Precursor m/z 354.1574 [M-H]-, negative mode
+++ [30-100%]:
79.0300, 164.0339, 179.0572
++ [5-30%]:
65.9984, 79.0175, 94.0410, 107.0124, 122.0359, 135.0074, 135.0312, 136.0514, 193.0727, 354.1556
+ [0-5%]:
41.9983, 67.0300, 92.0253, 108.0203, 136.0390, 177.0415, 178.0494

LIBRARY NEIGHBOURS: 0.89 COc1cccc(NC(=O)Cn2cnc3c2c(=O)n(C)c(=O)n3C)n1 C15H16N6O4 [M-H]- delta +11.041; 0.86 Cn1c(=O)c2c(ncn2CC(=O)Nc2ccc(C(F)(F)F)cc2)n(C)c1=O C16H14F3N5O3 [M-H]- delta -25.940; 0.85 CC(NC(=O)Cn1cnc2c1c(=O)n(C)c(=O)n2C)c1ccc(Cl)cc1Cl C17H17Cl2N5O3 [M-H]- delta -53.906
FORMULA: C18H21N5O3
CLASS: Organoheterocyclic compounds > Imidazopyrimidines > Purines and purine derivatives
SMILES: CC(C)c1ccc(NC(=O)Cn2cnc3c2c(=O)n(C)c(=O)n3C)cc1
INSTRUMENT: Orbitrap ID-X, MSn scans merged into one pseudo-MS2
COLLISION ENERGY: stepped or merged NCE 20/30/40/60
